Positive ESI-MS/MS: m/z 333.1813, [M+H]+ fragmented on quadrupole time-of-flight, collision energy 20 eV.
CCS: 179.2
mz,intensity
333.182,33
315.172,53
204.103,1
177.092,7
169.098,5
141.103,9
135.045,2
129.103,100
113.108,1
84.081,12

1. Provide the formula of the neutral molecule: C18H24N2O4
2. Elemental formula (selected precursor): C18H25N2O4+
3. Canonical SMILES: CC1(C)Cc2cccc(OCC(=O)NC3CCCCNC3=O)c2O1
